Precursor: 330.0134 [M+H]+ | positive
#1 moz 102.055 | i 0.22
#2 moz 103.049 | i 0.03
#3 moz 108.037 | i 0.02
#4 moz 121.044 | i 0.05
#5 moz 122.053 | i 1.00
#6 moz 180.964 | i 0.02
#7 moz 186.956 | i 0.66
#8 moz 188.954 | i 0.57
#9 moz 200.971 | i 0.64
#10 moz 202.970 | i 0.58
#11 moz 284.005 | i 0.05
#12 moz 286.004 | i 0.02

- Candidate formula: C13H13BrFNO3
- Deduced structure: O=C(CCc1ccc(Br)cc1F)NC1(C(=O)O)CC1
- Which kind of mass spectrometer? Bruker timsTOF Pro 2
- Which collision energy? 40 eV
- CCS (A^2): 161.0
